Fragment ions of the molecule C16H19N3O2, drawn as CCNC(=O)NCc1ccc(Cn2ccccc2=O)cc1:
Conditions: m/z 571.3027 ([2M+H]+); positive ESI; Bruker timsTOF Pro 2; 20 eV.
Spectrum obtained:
191.1186:15[C11H15N2O+] 198.0926:2[C13H12NO+] 215.1186:6[C13H15N2O+] 286.1556:100[C16H20N3O2+]
CCS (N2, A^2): 220.6
